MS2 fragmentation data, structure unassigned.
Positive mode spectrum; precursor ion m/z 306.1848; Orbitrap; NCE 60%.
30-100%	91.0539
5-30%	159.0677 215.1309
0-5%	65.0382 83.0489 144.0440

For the [M+H]+ case the neutral comes to 306.1848 - 1.0073 = 305.1775 Da.
Of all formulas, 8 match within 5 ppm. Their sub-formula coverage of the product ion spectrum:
C11H21F2N7O -0.1 ppm, 99%
C21H23NO -1.4 ppm, 100%
C13H25ClFN5 -2.4 ppm, 24%
C16H23F4N +2.8 ppm, 77%
C14H20FN7 +3.6 ppm, 77%
Fragment-based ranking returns C21H23NO; error = -1.4 ppm, RDBE = 11.
Observed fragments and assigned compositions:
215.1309 C14H17NO+, loss of C7H7
159.0677 C10H9NO+, loss of C11H15
91.0539 C7H7+, loss of C14H17NO; benzyl/tropylium
Matched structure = 3-(benzylanilino)-5,5-dimethyl-2-cyclohexen-1-one, C21H23NO, CC1(C)CC(=O)C=C(N(Cc2ccccc2)c2ccccc2)C1
